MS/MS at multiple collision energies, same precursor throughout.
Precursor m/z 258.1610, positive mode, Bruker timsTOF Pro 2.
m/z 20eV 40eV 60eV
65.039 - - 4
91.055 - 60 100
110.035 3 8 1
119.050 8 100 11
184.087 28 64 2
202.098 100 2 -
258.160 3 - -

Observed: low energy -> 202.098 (C11H12N3O+) base peak; high energy -> 91.055 (C7H7+) base peak.
Question: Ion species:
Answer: [M+H]+
Question: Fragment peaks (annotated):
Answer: 202.098 C11H12N3O+, 184.087 C11H10N3+, 119.050 C8H7O+, 91.055 C7H7+
Question: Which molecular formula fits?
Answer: C15H19N3O
Question: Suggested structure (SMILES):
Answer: CCC(C)n1nccc1NC(=O)c1cccc(C)c1
